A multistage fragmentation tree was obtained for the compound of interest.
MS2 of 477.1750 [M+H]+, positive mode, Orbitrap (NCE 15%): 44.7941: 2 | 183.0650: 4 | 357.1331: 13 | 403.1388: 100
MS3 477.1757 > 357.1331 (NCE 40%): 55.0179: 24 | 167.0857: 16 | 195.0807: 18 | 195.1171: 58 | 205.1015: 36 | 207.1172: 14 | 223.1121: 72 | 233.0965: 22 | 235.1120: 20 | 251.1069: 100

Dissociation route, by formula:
C24H29O10+ -(C4H8O4)-> C20H21O6+
FORMULA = C24H28O10
CLASS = Terpene lactones
SMILES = COC(=O)C1(O)C(OC(C)=O)CCC2C3(CC(c4ccoc4)OC3=O)C(C)=CCC21C(=O)OC
